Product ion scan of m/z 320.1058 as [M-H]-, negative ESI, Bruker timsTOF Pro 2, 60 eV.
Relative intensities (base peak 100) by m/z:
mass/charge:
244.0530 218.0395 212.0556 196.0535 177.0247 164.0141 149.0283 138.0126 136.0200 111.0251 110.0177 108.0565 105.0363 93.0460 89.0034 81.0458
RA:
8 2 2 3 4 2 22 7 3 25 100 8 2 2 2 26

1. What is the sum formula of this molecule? C15H16FN3O4
2. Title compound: 2-[4-(3-fluoro-4-methoxybenzamido)-1H-pyrazol-1-yl]-2-methylpropanoic acid
3. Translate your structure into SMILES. c1nn(C(C)(C)C(=O)O)cc1NC(=O)c1ccc(OC)c(F)c1
